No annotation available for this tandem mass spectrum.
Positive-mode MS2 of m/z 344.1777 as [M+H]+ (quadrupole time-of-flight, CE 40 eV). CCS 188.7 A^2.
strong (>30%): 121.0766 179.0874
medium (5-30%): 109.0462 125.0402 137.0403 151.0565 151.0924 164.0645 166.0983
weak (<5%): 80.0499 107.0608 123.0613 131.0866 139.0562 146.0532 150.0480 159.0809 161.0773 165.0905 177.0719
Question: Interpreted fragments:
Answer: 179.0874 C11H12FO+, 151.0924 C10H12F+, 151.0565 C9H8FO+, 137.0403 C8H6FO+, 125.0402 C7H6FO+, 123.0613 C8H8F+, 121.0766 C7H9N2+, 109.0462 C7H6F+
Question: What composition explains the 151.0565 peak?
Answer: C9H8FO+
Question: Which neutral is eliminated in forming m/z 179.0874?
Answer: C8H11N3O
Question: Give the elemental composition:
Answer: C19H22FN3O2
Question: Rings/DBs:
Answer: 10
Question: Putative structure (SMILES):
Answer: CN(Cc1ccncc1)C(=O)NC1CC(C)(C)Oc2cc(F)ccc21
